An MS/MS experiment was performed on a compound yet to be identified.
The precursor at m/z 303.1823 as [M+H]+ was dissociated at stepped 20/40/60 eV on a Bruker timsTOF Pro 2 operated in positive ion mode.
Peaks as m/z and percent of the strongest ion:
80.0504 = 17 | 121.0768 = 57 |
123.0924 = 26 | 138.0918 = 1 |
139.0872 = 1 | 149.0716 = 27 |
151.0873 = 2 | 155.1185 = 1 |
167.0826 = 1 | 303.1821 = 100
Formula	C16H22N4O2
Smiles	Cc1nc(C(=O)N2CCCC3C(=O)N(C)CC32)c(C)nc1C
Name	(4aR,7aS)-6-methyl-1-(3,5,6-trimethylpyrazine-2-carbonyl)-octahydro-1H-pyrrolo[3,4-b]pyridin-5-one
